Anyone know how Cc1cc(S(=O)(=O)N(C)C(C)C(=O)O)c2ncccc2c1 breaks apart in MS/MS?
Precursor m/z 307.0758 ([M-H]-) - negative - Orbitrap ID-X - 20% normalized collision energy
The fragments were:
63.9620 = 3 / 64.9698 = 4 / 142.0656 = 13 / 158.0605 = 20 / 206.0273 = 100 / 235.0540 = 8 / 307.0753 = 27
